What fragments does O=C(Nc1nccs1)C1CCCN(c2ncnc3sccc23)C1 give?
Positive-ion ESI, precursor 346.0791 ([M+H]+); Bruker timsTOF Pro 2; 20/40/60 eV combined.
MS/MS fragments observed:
94.0652 (130, C6H8N+), 135.0015 (87, C6H3N2S+), 153.0122 (252, C6H5N2OS+), 218.0753 (132, C11H12N3S+), 246.0698 (999, C12H12N3OS+), 346.0794 (436, C15H16N5OS2+)
Collision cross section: 175.4
